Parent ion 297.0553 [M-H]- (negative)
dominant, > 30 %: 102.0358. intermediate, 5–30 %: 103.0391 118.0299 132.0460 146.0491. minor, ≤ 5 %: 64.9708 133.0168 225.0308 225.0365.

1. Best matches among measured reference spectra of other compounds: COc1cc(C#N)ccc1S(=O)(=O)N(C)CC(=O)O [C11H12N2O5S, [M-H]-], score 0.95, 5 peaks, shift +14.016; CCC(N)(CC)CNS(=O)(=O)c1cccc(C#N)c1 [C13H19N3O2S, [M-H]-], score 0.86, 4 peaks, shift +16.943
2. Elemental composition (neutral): C12H14N2O5S
3. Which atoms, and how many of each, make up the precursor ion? C12H13N2O5S-
4. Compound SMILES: COc1cc(C#N)ccc1S(=O)(=O)N(C)C(C)C(=O)O
5. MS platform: Bruker timsTOF Pro 2
6. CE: 40 eV
7. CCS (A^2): 161.5
